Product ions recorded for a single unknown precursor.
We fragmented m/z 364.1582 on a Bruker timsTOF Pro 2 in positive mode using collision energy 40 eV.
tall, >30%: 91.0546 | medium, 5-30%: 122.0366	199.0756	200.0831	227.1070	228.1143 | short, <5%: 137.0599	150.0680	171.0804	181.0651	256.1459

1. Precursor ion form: [M+H]+
2. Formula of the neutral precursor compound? C19H25NO4S
3. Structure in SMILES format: CCOc1ccc(OCC)c(S(=O)(=O)N(CC)Cc2ccccc2)c1
